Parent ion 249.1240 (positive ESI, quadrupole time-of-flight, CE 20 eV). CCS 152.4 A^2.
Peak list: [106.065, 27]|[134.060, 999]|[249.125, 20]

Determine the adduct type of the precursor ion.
[M+H]+
Mass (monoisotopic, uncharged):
248.1161
The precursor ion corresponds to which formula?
C13H17N2O3+
Q: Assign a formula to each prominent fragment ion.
134.060 C8H8NO+
m/z 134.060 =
C8H8NO+
Assign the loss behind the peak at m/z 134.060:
C5H9NO2
Which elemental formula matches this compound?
C13H16N2O3
In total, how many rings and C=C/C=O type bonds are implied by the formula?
7
Which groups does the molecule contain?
carboxylic acid, amide, pyridine, pyrrolidine
Give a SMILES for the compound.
O=C(O)C1CCCN1C(=O)CCc1ccccn1
What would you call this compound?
(2R)-1-[3-(pyridin-2-yl)propanoyl]pyrrolidine-2-carboxylic acid
